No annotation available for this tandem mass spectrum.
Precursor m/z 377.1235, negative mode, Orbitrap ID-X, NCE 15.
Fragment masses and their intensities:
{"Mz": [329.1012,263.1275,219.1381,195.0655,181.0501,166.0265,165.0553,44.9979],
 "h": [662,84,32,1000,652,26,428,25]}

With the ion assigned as [M-H]-, the free molecule has mass 377.1235 + 1.0073 = 378.1308.
Even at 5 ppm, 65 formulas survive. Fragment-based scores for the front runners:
C14H23ClN4O6 +0.4 ppm, 100%
C13H23N4O7P +0.9 ppm, 100%
C17H24F2O5S -1.3 ppm, 100%
C20H23FO4S +1.8 ppm, 100%
C19H22O8 -1.8 ppm, 100%
Equal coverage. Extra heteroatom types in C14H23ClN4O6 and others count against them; C19H22O8 stands (-1.8 ppm, RDBE 9).
Product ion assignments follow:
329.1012 C18H17O6-, loss of CH4O2
263.1275 C15H19O4-, loss of C4H2O4
195.0655 C10H11O4-, loss of C9H10O4
181.0501 C9H9O4-, loss of C10H12O4
165.0553 C9H9O3-, loss of C10H12O5
Fragmentation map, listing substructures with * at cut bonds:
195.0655 *C(CO)C(O)c1ccc(O)c(OC)c1
181.0501 *Oc1ccc(C(=O)OC)cc1OC
165.0553 *c1ccc(C(=O)OC)cc1OC
Spectrum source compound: c1(OC)cc(C(=O)OC)ccc1OC(CO)C(O)c1ccc(O)c(OC)c1, C19H22O8.
Name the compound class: Lignans, neolignans and related compounds
